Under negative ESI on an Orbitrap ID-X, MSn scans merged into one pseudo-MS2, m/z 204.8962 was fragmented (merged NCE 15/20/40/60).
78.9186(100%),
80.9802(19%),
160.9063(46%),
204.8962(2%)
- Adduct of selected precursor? [M-H]-
- Which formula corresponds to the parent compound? C5H3BrO2S
- Ion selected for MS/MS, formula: C5H2BrO2S-
- What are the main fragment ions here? 160.9063 C4H2BrS-, 80.9802 C4HS-, 78.9186 Br-
- What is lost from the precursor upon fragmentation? CO2 (carbon dioxide) to 160.9063
- Which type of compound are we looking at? Thiophene carboxylic acids and derivatives
- Annotated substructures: carboxylic acid; thiophene; aryl bromide
- Candidate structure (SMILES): O=C(O)c1ccc(Br)s1
